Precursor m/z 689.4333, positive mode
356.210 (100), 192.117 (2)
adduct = [2M+Na]+
formula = C19H28FN3O
rdbe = 7
groups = amide; secondary amine; tertiary amine; benzene ring; piperidine; pyrrolidine; aryl fluoride
smiles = CNCC1CCN(C(=O)C2CCCCN2Cc2ccc(F)cc2)C1
instrument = Bruker timsTOF Pro 2
collision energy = 60 eV
ccs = 260.6
